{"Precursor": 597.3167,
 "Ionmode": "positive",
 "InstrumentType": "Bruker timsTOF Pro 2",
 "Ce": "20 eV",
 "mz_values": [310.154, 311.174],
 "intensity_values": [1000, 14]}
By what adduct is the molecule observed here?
[2M+Na]+
Elemental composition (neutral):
C16H21N3O2
Which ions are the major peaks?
310.154 C16H21N3NaO2+
How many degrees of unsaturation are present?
8
